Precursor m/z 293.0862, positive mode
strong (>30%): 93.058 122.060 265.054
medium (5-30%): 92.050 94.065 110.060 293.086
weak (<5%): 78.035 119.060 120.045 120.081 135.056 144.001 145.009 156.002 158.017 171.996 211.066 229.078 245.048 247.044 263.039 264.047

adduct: [M+H]+
candidate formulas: C15H14ClFN2O (+3.6 ppm), C10H14F2N4O2S (-5.6 ppm), C13H16N4S2 (-9.3 ppm); 44 CHNOPSFCl formulas within 10 ppm
formula: C15H14ClFN2O
smiles: CCN(C(=O)c1ccc(C)nc1)c1ccc(Cl)cc1F
instrument: Bruker timsTOF Pro 2
collision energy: 40 eV
ccs: 166.6
